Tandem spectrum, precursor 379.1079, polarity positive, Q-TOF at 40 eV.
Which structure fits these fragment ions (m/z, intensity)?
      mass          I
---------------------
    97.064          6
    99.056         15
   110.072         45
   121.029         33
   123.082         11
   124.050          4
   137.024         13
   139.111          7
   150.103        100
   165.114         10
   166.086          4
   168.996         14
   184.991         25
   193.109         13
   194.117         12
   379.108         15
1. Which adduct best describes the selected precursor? [M+H]+
2. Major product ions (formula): 184.991 C7H5O4S+, 168.996 C7H5O3S+, 150.103 C8H12N3+, 121.029 C7H5O2+, 110.072 C5H8N3+
3. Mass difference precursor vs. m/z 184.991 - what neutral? C9H14N4O
4. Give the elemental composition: C16H18N4O5S
5. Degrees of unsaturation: 10
6. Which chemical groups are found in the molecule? lactam; sulfonamide; benzene ring; pyrazole
7. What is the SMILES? Cn1nccc1N1CCCC(NS(=O)(=O)c2ccc3c(c2)OCO3)C1=O
8. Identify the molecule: N-[1-(1-methyl-1H-pyrazol-5-yl)-2-oxopiperidin-3-yl]-1,3-dioxaindane-5-sulfonamide
